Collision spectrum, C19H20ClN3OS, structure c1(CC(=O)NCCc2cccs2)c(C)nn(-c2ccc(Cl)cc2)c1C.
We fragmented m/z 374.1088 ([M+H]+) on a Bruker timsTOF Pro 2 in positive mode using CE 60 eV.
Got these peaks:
[77.0388, 0.26] [111.0266, 0.76] [143.0735, 0.66] [178.0421, 0.63] [183.0919, 0.28] [219.0691, 1.00]
Collision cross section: 194.0
